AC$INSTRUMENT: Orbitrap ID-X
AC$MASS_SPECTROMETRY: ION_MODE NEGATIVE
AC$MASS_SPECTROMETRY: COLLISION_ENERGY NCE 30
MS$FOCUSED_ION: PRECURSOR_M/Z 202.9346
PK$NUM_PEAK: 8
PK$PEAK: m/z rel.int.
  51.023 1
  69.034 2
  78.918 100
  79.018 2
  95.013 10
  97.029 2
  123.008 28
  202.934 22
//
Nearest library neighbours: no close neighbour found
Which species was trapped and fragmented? [M-H]-
MolecularFormula: C6H5BrO3
Best-matching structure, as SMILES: Oc1cc(O)c(Br)c(O)c1
Which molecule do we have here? 2-bromobenzene-1,3,5-triol
